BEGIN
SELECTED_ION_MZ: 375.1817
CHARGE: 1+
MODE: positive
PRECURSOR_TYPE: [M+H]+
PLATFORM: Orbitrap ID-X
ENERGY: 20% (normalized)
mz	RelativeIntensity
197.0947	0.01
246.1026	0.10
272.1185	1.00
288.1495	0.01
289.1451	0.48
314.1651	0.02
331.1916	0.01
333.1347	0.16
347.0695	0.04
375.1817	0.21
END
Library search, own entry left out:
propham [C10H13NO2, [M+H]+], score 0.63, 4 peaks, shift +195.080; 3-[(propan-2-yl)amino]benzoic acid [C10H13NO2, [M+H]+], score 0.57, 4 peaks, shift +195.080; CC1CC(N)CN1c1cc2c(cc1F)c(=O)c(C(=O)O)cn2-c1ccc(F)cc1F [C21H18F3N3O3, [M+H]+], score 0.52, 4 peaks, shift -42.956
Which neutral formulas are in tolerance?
C22H22N4O2 (+0.4 ppm), C14H32ClFN4S2 (+0.9 ppm), C14H32ClN2O5P (+1.8 ppm), C11H25ClF2N8O2 (-3.4 ppm), C12H23FN10OS (-4.5 ppm); 41 CHNOPSFCl formulas within 5 ppm
What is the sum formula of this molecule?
C22H22N4O2
Mass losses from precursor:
C3H6 (propene) to 333.1347
Proposed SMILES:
CC(C)OC(=O)NC1Cc2c(n(Cc3ccccn3)c3ccc(C#N)cc23)C1
